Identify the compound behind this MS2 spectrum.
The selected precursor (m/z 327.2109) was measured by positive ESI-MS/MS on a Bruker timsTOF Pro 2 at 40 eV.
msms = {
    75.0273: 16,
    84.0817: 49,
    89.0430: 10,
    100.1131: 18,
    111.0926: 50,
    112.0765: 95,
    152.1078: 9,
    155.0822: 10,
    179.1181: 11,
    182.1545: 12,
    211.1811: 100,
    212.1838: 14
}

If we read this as [M+H]+, the neutral should be 327.2109 - 1.0073 = 326.2036 Da.
25 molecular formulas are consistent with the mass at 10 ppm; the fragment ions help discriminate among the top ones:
C17H30N2O2S +2.5 ppm, 96%
C10H27FN8OS +7.3 ppm, 94%
C17H27FN2O3 +9.4 ppm, 93%
Fragment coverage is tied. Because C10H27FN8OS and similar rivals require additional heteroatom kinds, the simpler C17H30N2O2S is chosen (+2.5 ppm; RDBE 4).
What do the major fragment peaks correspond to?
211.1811 C12H23N2O+, loss of C5H8OS
112.0765 C6H10NO+, loss of C11H21NOS
111.0926 C6H11N2+, loss of C11H20O2S
100.1131 C6H14N+, loss of C11H17NO2S
84.0817 C5H10N+, loss of C12H21NO2S; tetrahydropyridinium (piperidine type)
Pieces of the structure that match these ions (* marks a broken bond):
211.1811 *N1CCCC(C(=O)NC2CCCCC2)C1
100.1131 *NC1CCCCC1
84.0817 *C1CCCN(*)C1
Structure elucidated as CSC(C)CC(=O)N1CCCC(C(=O)NC2CCCCC2)C1; its formula is C17H30N2O2S.
Stereochemistry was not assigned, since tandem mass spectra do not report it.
